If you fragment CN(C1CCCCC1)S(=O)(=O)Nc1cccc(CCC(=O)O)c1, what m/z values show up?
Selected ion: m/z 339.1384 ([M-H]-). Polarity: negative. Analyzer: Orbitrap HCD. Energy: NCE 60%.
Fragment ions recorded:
	(63.9623 12) O2S-
	(79.9573 28) O3S-
	(118.0664 51) C8H8N-
	(134.0614 28) C8H8NO-
	(135.0454 2)
	(146.0614 100) C9H8NO-
	(162.0564 9) C9H8NO2-
